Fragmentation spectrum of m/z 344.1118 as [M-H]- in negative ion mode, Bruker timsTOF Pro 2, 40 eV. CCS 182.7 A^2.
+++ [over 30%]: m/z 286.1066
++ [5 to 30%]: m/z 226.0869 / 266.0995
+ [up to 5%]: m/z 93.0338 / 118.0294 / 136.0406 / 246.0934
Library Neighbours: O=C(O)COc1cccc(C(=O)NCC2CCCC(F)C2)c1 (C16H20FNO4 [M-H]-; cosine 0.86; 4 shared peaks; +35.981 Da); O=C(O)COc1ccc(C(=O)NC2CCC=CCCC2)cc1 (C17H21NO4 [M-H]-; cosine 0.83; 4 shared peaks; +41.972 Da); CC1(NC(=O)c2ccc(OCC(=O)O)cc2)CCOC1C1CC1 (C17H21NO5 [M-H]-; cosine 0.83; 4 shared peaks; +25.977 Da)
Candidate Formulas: C16H18F3NO4 (+0.8 ppm), C9H21F2N7OS2 (-7.6 ppm), C14H16ClN9 (-7.7 ppm), C12H22F3N3OS2 (+10.0 ppm); 69 CHNOPSFCl formulas within 10 ppm
Formula: C16H18F3NO4
Fragments: 286.1066 C14H15F3NO2-; 266.0995 C14H14F2NO2-; 226.0869 C14H12NO2-; 136.0406 C7H6NO2-; 93.0338 C6H5O-
Smiles: O=C(O)COc1cccc(C(=O)NC2CCCCC2C(F)(F)F)c1
